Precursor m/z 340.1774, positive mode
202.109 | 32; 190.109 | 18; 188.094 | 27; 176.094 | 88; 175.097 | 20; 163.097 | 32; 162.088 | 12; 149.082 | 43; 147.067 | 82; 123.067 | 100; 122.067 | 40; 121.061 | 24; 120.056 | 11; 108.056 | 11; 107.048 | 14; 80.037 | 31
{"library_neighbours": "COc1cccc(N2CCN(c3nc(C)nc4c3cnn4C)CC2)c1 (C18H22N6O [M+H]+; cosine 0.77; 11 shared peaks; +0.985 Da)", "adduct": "[M+H]+", "candidate_formulas": "C12H27Cl2N7 (-1.1 ppm), C9H23FN9O2P (+1.4 ppm), C18H21N5O2 (+1.8 ppm), C10H25N7O4S (+3.7 ppm), C13H27FN3O4P (-6.5 ppm); 33 CHNOPSFCl formulas within 10 ppm", "formula": "C18H21N5O2", "fragments": "202.109 C10H12N5+, 190.109 C9H12N5+, 188.094 C9H10N5+, 176.094 C8H10N5+, 175.097 C9H11N4+, 149.082 C7H9N4+, 147.067 C7H7N4+, 107.048 C7H7O+", "smiles": "COc1cccc(C2CN(c3nc(C)nc4c3cnn4C)CCO2)c1", "name": "4-{1,6-dimethyl-1H-pyrazolo[3,4-d]pyrimidin-4-yl}-2-(3-methoxyphenyl)morpholine", "instrument": "Bruker timsTOF Pro 2", "collision_energy": "60 eV", "ccs": "186.0"}
